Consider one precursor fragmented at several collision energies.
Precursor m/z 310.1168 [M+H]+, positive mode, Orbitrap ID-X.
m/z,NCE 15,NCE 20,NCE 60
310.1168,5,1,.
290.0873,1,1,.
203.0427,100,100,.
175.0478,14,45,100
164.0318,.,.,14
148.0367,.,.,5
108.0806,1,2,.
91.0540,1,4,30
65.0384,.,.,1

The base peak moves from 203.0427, C8H6F3N2O+, at the lowest energy to 175.0478, C7H6F3N2+, at the highest.
1. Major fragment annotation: 203.0427 C8H6F3N2O+, 175.0478 C7H6F3N2+, 91.0540 C7H7+
2. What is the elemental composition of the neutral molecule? C15H14F3N3O
3. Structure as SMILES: O=C(CNc1ccc(C(F)(F)F)cn1)NCc1ccccc1
